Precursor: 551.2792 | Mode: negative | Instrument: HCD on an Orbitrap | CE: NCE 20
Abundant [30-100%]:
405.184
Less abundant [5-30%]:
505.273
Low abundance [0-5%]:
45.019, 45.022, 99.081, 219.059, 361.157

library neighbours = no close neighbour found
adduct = [M+HCOO]-
neutral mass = 506.2814
formula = C27H42N2O5S
neutral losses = CH2O2 (formic acid from the adduct) to 505.273
class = Macrolides and analogues / Epothilones and analogues
smiles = C1C(C(C)=Cc2csc(C)n2)NC(=O)CC(O)C(C)(C)C(=O)C(C)C(O)C(C)CCCC2(C)OC12
name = Ixabepilone
